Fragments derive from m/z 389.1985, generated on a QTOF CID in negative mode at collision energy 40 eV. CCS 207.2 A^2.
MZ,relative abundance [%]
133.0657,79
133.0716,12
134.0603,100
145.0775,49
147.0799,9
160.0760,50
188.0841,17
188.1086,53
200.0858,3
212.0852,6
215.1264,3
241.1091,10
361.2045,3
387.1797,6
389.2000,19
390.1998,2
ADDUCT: [M-H]-
FORMULA: C23H26N4O2
GROUPS: amide; aniline nitrogen; nitrile; benzene ring; piperidine
SMILES: Cc1cccc(C(=O)NC2CCN(C(=O)c3cc(C#N)cc(N(C)C)c3)CC2)c1
